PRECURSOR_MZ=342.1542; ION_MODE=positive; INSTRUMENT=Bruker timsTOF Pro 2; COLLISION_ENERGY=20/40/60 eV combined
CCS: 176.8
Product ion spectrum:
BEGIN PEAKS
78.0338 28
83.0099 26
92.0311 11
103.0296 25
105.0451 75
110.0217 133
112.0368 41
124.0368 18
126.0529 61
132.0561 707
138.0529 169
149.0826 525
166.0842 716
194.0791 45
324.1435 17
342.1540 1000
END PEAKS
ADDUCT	[M+H]+
FORMULA	C15H18F3N5O
SMILES	O=C(NCc1nc2cccnc2[nH]1)C1CCCN(CC(F)(F)F)C1
